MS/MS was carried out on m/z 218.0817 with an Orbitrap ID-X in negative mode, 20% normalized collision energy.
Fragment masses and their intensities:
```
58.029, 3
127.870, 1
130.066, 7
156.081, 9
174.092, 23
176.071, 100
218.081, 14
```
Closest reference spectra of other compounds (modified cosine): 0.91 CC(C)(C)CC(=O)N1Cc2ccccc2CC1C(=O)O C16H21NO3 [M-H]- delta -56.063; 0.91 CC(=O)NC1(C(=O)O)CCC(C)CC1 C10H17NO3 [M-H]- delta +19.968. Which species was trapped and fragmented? [M-H]-. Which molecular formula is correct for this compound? C12H13NO3. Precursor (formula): C12H12NO3-. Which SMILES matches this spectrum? CC(=O)N1Cc2ccccc2CC1C(=O)O.
